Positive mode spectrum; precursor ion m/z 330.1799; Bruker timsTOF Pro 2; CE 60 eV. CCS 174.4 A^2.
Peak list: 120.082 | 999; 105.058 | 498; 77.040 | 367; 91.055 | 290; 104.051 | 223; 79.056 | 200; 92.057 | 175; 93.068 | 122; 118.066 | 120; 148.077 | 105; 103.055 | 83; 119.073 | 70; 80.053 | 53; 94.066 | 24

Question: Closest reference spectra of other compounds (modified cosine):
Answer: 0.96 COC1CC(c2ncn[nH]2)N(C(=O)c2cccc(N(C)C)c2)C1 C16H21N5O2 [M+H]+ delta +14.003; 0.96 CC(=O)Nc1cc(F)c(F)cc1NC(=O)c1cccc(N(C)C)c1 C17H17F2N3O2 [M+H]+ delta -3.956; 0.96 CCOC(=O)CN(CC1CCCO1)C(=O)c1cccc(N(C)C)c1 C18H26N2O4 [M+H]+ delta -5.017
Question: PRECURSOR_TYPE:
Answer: [M+H]+
Question: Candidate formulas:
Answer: C12H28ClN3O5 (+2.7 ppm), C16H22F3N3O (+3.4 ppm), C19H21F2N3 (+6.9 ppm); 33 CHNOPSFCl formulas within 10 ppm
Question: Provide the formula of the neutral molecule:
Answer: C16H22F3N3O
Question: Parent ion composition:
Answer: C16H23F3N3O+
Question: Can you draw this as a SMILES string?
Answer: CN(C)c1cccc(C(=O)NCC2CCN(CC(F)(F)F)C2)c1
